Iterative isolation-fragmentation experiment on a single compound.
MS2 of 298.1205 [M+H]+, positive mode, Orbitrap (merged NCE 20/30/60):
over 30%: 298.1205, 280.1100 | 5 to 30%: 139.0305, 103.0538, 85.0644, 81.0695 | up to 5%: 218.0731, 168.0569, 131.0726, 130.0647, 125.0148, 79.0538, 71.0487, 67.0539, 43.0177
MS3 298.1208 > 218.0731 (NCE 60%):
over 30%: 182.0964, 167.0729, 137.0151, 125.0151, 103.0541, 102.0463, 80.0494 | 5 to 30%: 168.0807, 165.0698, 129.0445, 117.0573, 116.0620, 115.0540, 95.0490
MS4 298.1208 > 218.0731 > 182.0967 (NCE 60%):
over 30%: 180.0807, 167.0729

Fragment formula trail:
C15H21ClNO3+ -(C2H8O3)-> C13H13ClN+ -(ClH)-> C13H12N+
1. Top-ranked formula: C15H20ClNO3
2. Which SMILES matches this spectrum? O=C(O)CC1CCN(CC(O)c2cccc(Cl)c2)CC1
